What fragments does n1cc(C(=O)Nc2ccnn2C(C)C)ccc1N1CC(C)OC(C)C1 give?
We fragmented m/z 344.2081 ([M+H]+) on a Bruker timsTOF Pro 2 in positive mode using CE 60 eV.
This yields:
strong (>30%): 78.0341 133.0765 161.0714 219.1132
medium (5-30%): 106.0655 114.0917 118.0529 135.0917
